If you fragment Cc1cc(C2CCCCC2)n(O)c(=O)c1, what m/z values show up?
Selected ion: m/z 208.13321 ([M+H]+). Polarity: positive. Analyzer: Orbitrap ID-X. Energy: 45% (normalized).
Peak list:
s, above 30% of base peak | 53.03867 [C4H5+],55.05434 [C4H7+],80.04953 [C5H6N+],81.06992 [C6H9+],94.06522 [C6H8N+],123.06799 [C7H9NO+],136.07590 [C8H10NO+],162.09161 [C10H12NO+],208.13368 [C12H18NO2+]
m, 5-30% | 79.05426,82.06516 [C5H8N+],162.12795 [C11H16N+]
